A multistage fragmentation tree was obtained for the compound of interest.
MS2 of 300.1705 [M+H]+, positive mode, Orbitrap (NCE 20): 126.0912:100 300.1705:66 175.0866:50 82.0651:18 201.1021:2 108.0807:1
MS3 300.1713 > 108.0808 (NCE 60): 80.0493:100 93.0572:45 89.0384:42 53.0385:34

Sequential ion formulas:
C17H22N3O2+ -(C10H12N2O2)-> C7H10N+
Which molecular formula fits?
C17H21N3O2
Report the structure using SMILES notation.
Cc1ncc(-c2ccc(NC(=O)CCC3CCNC3)cc2)o1
